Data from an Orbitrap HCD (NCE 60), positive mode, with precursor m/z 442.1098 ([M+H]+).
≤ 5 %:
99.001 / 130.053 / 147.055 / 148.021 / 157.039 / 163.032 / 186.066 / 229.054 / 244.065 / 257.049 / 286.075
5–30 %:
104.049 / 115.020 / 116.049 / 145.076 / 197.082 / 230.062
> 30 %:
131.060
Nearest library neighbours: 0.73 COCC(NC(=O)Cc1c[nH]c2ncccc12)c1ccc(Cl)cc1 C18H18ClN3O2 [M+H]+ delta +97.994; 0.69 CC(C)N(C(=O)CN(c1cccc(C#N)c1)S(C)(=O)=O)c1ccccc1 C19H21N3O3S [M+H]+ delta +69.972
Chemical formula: C21H20ClN5O2S
Assigned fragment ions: 257.049 C12H9N4OS+, 229.054 C11H9N4S+, 116.049 C8H6N+, 104.049 C7H6N+
Which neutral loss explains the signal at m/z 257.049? C9H12ClNO
What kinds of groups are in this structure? amide; benzene ring; aryl chloride
What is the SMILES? Cc1cc(C)c(OCC(=O)NCc2ccc(-c3nn4c(C)nnc4s3)cc2)c(Cl)c1
State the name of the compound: 2-(2-chloro-4,6-dimethylphenoxy)-N-[4-(3-methyl[1,2,4]triazolo[3,4-b][1,3,4]thiadiazol-6-yl)benzyl]acetamide
